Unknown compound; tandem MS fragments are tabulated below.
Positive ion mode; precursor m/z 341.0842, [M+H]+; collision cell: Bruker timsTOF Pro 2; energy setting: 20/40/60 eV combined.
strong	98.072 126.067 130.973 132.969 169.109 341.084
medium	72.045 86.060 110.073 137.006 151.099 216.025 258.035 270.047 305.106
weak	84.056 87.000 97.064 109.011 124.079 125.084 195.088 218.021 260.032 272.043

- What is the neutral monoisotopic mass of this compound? 340.0761
- Formula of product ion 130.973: C5H4ClS+
- Determine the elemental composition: C14H17ClN4O2S
- Groups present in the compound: amide; morpholine; thiophene; aryl chloride
- Give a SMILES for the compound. Cc1n[nH]c(C2CN(C(=O)CCc3ccc(Cl)s3)CCO2)n1
